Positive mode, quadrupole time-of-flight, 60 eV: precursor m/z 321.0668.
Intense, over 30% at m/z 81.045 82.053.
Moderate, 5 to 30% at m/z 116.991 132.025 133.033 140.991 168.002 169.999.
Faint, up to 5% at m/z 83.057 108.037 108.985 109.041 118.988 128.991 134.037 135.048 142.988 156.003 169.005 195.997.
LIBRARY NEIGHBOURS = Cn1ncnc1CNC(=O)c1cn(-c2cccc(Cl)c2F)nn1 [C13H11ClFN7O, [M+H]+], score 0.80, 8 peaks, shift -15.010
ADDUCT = [M+H]+
CANDIDATE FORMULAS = C13H10ClFN6O (+2.1 ppm), C21H8N2O2 (+3.0 ppm), C12H20Cl2F2OS (+4.8 ppm), C18H9F5 (-9.1 ppm); 92 CHNOPSFCl formulas within 10 ppm
FORMULA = C13H10ClFN6O
PRECURSOR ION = C13H11ClFN6O+
FRAGMENTS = 128.991 C6H3ClF+; 82.053 C4H6N2+; 81.045 C4H5N2+
NAME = 1-(3-chloro-2-fluorophenyl)-N-[(1H-imidazol-2-yl)methyl]-1H-1,2,3-triazole-4-carboxamide
SMILES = O=C(NCc1ncc[nH]1)c1cn(-c2cccc(Cl)c2F)nn1
